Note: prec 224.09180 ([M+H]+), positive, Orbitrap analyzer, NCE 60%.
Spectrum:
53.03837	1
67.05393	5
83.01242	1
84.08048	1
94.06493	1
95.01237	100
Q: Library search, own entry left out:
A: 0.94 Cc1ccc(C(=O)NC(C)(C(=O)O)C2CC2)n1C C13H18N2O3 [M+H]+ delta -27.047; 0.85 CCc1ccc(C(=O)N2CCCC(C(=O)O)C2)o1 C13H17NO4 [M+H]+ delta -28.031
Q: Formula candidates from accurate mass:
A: C11H13NO4 (+0.3 ppm), C9H15F2NOS (+1.3 ppm), C6H14ClN5O2 (+4.1 ppm), C8H14FNO5 (-4.8 ppm)
Q: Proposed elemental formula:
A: C11H13NO4
Q: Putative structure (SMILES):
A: O=C(O)C1CCCN(C(=O)c2ccco2)C1
Q: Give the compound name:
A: 1-(furan-2-carbonyl)piperidine-3-carboxylic Acid
